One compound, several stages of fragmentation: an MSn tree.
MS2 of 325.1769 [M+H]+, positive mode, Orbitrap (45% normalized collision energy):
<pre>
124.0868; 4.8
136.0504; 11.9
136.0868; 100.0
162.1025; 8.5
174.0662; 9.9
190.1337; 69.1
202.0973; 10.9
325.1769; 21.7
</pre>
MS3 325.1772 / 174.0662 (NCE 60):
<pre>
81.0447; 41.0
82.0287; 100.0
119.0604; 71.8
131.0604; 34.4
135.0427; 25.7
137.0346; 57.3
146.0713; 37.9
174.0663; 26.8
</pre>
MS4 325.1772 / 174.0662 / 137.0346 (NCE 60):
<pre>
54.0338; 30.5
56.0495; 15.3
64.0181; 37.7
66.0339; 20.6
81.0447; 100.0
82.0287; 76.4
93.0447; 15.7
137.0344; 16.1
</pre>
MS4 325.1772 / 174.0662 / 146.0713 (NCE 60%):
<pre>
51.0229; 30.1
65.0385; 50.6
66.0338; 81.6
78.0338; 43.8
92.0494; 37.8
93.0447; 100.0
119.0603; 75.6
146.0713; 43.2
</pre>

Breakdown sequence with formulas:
C17H21N6O+, minus C8H13N3 gives C9H8N3O+, minus CO gives C8H8N3+
Best-fit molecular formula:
C17H20N6O
Predicted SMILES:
CCc1cc(N2CCC(n3c(=O)[nH]c4cccnc43)CC2)ncn1
Compound:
3-[1-(6-ethylpyrimidin-4-yl)piperidin-4-yl]-1H,2H,3H-imidazo[4,5-b]pyridin-2-one
